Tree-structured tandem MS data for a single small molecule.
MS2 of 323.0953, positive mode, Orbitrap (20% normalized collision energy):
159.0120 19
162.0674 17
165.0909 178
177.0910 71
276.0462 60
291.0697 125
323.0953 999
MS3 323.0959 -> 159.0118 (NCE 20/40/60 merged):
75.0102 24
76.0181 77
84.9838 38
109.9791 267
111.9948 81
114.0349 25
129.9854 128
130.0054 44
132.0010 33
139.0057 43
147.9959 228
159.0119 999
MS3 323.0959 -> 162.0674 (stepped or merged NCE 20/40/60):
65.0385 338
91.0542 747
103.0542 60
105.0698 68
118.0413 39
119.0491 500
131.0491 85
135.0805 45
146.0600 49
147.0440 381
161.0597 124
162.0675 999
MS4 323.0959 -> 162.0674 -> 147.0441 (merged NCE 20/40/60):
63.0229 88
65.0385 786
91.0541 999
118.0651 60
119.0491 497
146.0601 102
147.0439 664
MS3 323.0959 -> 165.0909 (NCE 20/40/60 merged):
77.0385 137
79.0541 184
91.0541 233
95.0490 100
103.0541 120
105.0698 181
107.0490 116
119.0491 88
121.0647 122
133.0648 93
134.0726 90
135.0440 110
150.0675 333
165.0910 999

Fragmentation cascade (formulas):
C16H17ClFN2O2+ -(C10H12O2)-> C6H5ClFN2+
C16H17ClFN2O2+ -(C6H4ClFN2)-> C10H13O2+
1. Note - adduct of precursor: [M+H]+
2. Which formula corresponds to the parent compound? C16H16ClFN2O2
3. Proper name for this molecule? 2-(5-chloro-3-fluoropyridin-2-yl)-6,7-dimethoxy-1,2,3,4-tetrahydroisoquinoline
4. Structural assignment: COc1cc2c(cc1OC)CN(c1ncc(Cl)cc1F)CC2
